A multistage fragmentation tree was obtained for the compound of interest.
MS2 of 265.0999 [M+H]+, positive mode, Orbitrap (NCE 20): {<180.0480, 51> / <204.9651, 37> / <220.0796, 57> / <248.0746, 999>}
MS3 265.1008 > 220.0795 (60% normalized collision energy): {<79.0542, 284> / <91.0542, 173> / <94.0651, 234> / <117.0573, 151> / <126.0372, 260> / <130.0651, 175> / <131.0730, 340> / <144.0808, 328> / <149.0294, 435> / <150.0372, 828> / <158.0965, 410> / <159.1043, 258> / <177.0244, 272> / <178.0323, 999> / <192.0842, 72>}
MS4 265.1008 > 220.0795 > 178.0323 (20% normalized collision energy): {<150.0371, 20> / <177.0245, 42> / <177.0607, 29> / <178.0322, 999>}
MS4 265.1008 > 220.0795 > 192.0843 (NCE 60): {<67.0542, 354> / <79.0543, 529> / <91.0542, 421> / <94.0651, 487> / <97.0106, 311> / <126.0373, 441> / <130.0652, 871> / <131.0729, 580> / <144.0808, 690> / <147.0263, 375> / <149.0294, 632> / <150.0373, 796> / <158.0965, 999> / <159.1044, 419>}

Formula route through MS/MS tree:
C13H17N2O2S+ -(CH3NO)-> C12H14NOS+ -(C3H6)-> C9H8NOS+
C13H17N2O2S+ -(CH3NO)-> C12H14NOS+ -(CO)-> C11H14NS+
1. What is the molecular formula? C13H16N2O2S
2. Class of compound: Thiophenes / Thiophene carboxylic acids and derivatives
3. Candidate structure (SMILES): O=C(N)c1c(NC(=O)C2CC2)sc2c1CCCC2
